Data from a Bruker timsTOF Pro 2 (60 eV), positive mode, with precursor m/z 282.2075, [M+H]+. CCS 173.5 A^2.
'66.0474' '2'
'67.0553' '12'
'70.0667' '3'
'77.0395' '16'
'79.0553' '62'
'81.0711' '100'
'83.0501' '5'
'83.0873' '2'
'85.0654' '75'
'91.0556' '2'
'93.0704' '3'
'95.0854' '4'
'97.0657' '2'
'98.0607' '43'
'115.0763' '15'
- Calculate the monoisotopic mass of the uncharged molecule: 281.1991
- Molecular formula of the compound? C16H27NO3
- What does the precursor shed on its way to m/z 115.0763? C10H17NO
- SMILES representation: COC1(C(=O)NC2CC2C2CCCCC2)CCOCC1
- Name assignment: N-[(1R,2S)-2-cyclohexylcyclopropyl]-4-methoxyoxane-4-carboxamide
